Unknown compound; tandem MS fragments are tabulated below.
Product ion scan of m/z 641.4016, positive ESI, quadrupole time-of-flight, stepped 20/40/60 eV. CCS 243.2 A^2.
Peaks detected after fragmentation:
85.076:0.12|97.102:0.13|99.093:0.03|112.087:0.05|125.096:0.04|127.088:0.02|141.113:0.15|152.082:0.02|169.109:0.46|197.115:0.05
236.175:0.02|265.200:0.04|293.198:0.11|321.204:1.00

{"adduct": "[2M+H]+", "neutral_mass": "320.1961", "precursor_ion": "C30H49N12O4+", "fragments": "321.204 C15H25N6O2+, 97.102 C7H13+, 85.076 C4H9N2+", "formula": "C15H24N6O2", "rdbe": "7", "groups": "amide, piperazine", "smiles": "O=C(CC1CCCCC1)N1CCN(C(=O)Cn2cnnn2)CC1"}
